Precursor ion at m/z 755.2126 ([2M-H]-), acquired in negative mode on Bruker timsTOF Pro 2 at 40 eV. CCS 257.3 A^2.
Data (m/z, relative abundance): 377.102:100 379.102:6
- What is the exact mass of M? 378.1095
- Determine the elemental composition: C17H19ClN4O4
- Precursor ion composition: C34H37Cl2N8O8-
